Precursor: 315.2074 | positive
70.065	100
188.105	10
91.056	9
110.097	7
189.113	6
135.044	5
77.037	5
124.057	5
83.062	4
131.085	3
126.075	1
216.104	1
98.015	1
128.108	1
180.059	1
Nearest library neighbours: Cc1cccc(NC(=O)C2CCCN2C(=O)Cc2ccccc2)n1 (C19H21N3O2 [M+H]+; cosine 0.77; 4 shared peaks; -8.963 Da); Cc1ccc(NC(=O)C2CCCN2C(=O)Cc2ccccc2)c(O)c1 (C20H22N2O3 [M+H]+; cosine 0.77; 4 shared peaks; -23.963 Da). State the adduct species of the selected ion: [M+H-CH3OH]+. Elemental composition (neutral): C20H30N2O3. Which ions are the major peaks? 188.105 C12H14NO+; 110.097 C7H12N+; 70.065 C4H8N+. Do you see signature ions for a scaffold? 77.037 = phenyl, 70.065 = pyrrolinium (proline/pyrrolidine immonium). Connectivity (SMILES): COC(CNC(=O)C1CCCN1C(=O)Cc1ccccc1)C(C)(C)C. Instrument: Bruker timsTOF Pro 2. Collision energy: 40 eV. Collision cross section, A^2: 173.8.
